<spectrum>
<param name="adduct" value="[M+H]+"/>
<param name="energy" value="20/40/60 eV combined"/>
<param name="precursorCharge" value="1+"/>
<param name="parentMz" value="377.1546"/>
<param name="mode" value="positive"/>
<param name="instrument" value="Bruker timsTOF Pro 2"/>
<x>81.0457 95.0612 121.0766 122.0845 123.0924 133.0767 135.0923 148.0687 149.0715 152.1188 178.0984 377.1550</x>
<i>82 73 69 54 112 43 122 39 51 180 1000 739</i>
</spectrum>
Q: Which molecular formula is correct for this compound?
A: C19H22ClFN4O
Q: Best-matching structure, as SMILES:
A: c1c[nH]c(C2CCCN(C(=O)NCC3(c4ccc(F)cc4Cl)CC3)C2)n1
